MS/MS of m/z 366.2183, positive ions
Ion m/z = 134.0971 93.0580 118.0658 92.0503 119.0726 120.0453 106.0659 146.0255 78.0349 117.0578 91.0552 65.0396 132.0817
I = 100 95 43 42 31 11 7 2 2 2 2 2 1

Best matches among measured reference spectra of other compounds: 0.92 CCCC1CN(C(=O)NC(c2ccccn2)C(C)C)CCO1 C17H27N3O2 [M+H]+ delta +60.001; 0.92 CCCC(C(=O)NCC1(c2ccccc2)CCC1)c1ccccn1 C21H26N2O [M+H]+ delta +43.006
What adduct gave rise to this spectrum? [M+H]+
Write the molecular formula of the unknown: C22H27N3O2
Assigned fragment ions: 134.0971 C9H12N+, 119.0726 C8H9N+, 118.0658 C8H8N+, 93.0580 C6H7N+, 92.0503 C6H6N+
Putative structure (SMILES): CCCC(C(=O)Nc1ccc(C(=O)NC2CCCC2)cc1)c1ccccn1
Instrument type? Bruker timsTOF Pro 2
Which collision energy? 60 eV
Collision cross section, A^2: 209.1
